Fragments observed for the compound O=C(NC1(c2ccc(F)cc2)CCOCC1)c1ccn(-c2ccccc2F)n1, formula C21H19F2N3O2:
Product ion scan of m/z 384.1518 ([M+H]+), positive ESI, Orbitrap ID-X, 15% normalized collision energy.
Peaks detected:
               m/z Relative intensity
          179.0867                 15
          189.0462                  3
          206.0725                100
          207.0565                 18
